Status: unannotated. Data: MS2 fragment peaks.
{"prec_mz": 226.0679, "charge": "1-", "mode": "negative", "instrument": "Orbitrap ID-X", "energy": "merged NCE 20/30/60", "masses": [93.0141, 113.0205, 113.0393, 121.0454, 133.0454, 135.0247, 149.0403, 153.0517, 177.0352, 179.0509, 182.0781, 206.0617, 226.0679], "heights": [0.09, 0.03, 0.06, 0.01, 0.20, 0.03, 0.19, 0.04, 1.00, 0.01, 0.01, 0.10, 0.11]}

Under [M-H]-, neutral M equals 226.0679 + 1.0073 = 227.0752 Da.
My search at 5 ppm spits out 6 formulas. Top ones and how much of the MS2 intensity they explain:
C6H12ClF2N5 +1.1 ppm, 15%
C14H10FNO +2.4 ppm, 32%
C11H11F2NO2 -2.7 ppm, 100%
C11H11F2NO2 accounts for m/z 153.0517 as C9H7F2-, something the runner-up C14H10FNO cannot do.
Fragment-based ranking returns C11H11F2NO2; error = -2.7 ppm, RDBE = 6.
Product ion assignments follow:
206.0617 C11H9FNO2-, loss of hydrogen fluoride (FH)
177.0352 C10H6FO2-, loss of CH4FN
149.0403 C9H6FO-, loss of C2H4FNO
133.0454 C9H6F-, loss of C2H4FNO2
93.0141 C6H2F-, loss of C5H8FNO2
Answer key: (3S,4R)-4-(2,4-DIFLUOROPHENYL)PYRROLIDINE-3-CARBOXYLIC ACID (C11H11F2NO2); SMILES O=C(O)C1CNCC1c1ccc(F)cc1F
